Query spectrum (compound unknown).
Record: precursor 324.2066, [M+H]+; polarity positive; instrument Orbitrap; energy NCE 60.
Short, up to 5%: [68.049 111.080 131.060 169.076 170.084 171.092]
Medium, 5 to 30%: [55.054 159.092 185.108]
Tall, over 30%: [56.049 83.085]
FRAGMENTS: 185.108 C12H13N2+, 159.092 C10H11N2+, 111.080 C7H11O+, 83.085 C6H11+, 56.049 C3H6N+, 55.054 C4H7+
FORMULA: C20H25N3O
SMILES: O=C(CC1CCCC1)N1CC(n2c(C3CC3)nc3ccccc32)C1
